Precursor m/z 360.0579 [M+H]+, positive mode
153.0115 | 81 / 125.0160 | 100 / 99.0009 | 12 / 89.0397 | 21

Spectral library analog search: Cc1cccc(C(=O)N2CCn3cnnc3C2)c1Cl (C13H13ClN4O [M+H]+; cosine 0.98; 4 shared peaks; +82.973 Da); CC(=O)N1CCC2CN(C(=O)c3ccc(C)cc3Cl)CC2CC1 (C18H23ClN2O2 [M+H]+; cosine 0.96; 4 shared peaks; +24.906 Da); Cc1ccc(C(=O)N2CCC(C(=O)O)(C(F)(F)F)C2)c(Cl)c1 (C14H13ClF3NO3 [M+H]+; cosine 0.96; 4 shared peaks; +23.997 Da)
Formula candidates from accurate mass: C13H12F6NO2P (-1.0 ppm), C17H14ClN3O2S (+3.1 ppm), C18H6F5N3 (+6.8 ppm); 133 CHNOPSFCl formulas within 10 ppm
What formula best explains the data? C17H14ClN3O2S
Precursor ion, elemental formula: C17H15ClN3O2S+
Any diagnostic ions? 125.0160 = chlorobenzyl
What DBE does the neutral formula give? 12
What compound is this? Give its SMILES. COc1cccc(-c2nsc(NC(=O)c3ccc(C)cc3Cl)n2)c1
MS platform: Bruker timsTOF Pro 2
Collision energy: 60 eV
CCS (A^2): 183.9
